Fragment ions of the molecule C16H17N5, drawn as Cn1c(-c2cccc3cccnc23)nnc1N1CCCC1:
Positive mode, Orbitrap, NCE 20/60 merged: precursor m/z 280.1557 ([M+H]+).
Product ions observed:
Major (above 30% of base peak): m/z 280.1559
Moderate (5-30%): m/z 69.0447; 111.0918; 142.0654; 155.0607; 168.0687; 183.0923; 184.0875
